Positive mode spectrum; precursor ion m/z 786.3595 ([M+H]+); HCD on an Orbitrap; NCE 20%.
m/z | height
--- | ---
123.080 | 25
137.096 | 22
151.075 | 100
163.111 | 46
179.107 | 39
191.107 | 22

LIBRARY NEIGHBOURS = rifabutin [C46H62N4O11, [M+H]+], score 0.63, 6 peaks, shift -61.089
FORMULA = C43H51N3O11
CLASS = Phenylpropanoids and polyketides / Macrolactams
NAME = Rifaximin
SMILES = COC1C=COC2(C)Oc3c(C)c(O)c4c(O)c(c5c(nc6cc(C)ccn65)c4c3C2=O)NC(=O)C(C)=CC=CC(C)C(O)C(C)C(O)C(C)C(OC(C)=O)C1C
